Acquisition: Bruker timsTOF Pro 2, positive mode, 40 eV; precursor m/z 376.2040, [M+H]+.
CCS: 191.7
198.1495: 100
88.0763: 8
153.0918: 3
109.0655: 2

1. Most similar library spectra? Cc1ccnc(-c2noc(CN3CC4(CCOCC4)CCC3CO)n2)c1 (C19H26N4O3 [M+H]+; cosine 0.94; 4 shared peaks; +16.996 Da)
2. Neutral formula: C20H26FN3O3
3. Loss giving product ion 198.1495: C9H7FN2O
4. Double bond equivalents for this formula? 9
5. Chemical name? (2-{[3-(4-fluoro-3-methylphenyl)-1,2,4-oxadiazol-5-yl]methyl}-9-oxa-2-azaspiro[5.5]undecan-3-yl)methanol
6. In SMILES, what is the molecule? Cc1cc(-c2noc(CN3CC4(CCOCC4)CCC3CO)n2)ccc1F
